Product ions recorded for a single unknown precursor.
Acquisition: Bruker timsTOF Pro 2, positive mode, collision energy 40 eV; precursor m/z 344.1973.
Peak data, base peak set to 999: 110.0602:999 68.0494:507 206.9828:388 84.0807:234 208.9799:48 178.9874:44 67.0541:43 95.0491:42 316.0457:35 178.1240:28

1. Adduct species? [M+H]+
2. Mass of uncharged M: 343.1896
3. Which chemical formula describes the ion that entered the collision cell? C19H26N3O3+
4. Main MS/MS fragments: 110.0602 C6H8NO+; 95.0491 C6H7O+; 84.0807 C5H10N+; 68.0494 C4H6N+; 67.0541 C5H7+
5. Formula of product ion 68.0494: C4H6N+
6. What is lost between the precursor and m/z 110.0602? C13H18N2O2
7. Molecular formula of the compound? C19H25N3O3
8. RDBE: 9
9. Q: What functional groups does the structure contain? urea, benzene ring
10. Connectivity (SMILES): c1ccccc1OC1CCCC1NC(=O)N(C)Cc1c(C)noc1C
11. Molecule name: 3-[(3,5-dimethyl-1,2-oxazol-4-yl)methyl]-3-methyl-1-(2-phenoxycyclopentyl)urea
